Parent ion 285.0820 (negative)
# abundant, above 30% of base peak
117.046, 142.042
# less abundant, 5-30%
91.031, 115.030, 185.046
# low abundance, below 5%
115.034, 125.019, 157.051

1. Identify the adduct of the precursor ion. [M-H]-
2. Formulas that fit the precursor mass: C6H16ClFN8S (+0.5 ppm), C14H14N4OS (+1.6 ppm), C11H21ClFO3P (-2.8 ppm), C12H16FN2O3P (+3.6 ppm), C13H18O5S (+6.2 ppm); 38 CHNOPSFCl formulas within 10 ppm
3. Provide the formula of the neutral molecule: C14H14N4OS
4. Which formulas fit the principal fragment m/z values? 142.042 C8H4N3-; 117.046 C7H5N2-; 115.030 C7H3N2-
5. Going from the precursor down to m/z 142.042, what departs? C6H9NOS
6. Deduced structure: CCc1nc(NC(=O)c2ccc3nccn3c2)sc1C
7. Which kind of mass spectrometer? Bruker timsTOF Pro 2
8. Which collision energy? 60 eV
9. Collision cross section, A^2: 170.7
